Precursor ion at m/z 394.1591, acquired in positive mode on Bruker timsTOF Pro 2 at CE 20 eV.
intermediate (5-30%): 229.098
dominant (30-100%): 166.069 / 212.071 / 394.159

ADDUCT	[M+H]+
FORMULA	C22H23N3O2S
GROUPS	amide, benzene ring, pyridine, thiazole
SMILES	s1c(CCNC(=O)c2ccc(OCc3ccccn3)cc2)nc2c1CCCC2
